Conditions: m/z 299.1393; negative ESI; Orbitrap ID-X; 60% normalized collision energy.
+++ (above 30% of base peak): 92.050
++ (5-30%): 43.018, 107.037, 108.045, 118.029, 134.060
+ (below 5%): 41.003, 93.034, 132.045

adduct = [M-H]-
candidate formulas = C17H20N2O3 (-2.7 ppm), C8H22FN6O3P (-3.1 ppm), C10H25FN4OS2 (+4.0 ppm); 14 CHNOPSFCl formulas within 5 ppm
formula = C17H20N2O3
fragments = 134.060 C8H8NO-, 132.045 C8H6NO-, 118.029 C7H4NO-, 108.045 C6H6NO-, 107.037 C6H5NO-, 93.034 C6H5O-, 92.050 C6H6N-, 43.018 C2H3O-
rdbe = 9
smiles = CCOCCOc1ccccc1NC(=O)Nc1ccccc1
